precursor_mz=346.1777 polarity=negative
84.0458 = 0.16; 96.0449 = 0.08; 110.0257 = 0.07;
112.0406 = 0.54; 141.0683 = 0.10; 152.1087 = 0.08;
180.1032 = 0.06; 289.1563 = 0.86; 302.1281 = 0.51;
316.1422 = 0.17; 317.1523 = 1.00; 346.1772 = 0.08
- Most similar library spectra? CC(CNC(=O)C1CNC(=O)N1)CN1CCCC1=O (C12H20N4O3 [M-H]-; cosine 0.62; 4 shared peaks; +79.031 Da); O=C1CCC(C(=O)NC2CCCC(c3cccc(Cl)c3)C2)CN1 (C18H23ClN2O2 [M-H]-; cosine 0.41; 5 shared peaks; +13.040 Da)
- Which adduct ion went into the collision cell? [M-H]-
- Theoretical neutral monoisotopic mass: 347.1845
- Possible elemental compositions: C18H25N3O4 (+1.4 ppm), C15H29ClF3NO2 (+3.1 ppm), C16H24F3N3O2 (+8.4 ppm); 35 CHNOPSFCl formulas within 10 ppm
- Elemental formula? C18H25N3O4
- For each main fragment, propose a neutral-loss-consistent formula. 317.1523 C17H21N2O4-, 316.1422 C17H20N2O4-, 302.1281 C16H18N2O4-, 289.1563 C16H21N2O3-, 141.0683 C6H9N2O2-, 112.0406 C5H6NO2-, 96.0449 C5H6NO-, 84.0458 C4H6NO-
- Exam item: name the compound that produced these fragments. N-[4,4-dimethyl-1-(4-methylfuran-3-carbonyl)pyrrolidin-3-yl]-3-methyl-5-oxopyrrolidine-3-carboxamide
- Molecular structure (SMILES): C1N(C(=O)c2cocc2C)CC(NC(=O)C2(C)CNC(=O)C2)C1(C)C
- Instrument: Bruker timsTOF Pro 2
- Energy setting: 40 eV
- Collision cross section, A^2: 189.3
